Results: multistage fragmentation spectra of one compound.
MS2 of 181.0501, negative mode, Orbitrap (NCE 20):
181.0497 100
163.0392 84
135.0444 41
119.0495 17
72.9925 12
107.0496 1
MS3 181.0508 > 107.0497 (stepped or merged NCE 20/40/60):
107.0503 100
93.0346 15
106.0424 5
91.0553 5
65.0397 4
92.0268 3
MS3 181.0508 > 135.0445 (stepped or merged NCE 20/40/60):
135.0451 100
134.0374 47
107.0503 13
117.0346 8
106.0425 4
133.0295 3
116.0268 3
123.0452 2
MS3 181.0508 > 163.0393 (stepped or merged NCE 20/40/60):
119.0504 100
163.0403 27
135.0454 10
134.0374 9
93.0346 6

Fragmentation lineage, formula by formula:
C9H9O4- -(C2H2O3)-> C7H7O-
C9H9O4- -(CH2O2)-> C8H7O2-
C9H9O4- -(H2O)-> C9H7O3-
adduct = [M-H]-
formula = C9H10O4
smiles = Oc1ccc(CC(O)C(=O)O)cc1
name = (+-)-3-(4-Hydroxyphenyl)lactic acid
